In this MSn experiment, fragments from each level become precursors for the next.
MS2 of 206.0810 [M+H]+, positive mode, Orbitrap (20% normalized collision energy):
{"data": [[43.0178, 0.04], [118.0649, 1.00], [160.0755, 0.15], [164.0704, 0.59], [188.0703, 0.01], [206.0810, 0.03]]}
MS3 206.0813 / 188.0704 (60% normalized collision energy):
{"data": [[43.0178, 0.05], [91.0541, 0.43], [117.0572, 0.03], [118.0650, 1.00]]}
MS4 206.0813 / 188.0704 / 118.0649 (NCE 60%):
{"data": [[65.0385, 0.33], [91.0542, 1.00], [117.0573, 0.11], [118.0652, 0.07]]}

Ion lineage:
C11H12NO3+, minus H2O gives C11H10NO2+, minus C3H2O2 gives C8H8N+
MolecularFormula: C11H11NO3. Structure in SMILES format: c12ccccc1N(C(C)=O)C(C(=O)O)C2.
